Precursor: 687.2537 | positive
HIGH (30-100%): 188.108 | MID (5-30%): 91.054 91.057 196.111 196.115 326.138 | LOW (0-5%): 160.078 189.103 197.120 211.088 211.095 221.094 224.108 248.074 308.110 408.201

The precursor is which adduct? [2M+H]+
What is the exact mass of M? 343.1242
Proposed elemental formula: C19H21NO3S
Determine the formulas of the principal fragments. 188.108 C12H14NO+, 91.054 C7H7+
Any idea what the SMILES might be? O=C(Nc1cccc(CS(=O)(=O)Cc2ccccc2)c1)C1CCC1
Which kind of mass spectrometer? Bruker timsTOF Pro 2
Energy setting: 60 eV
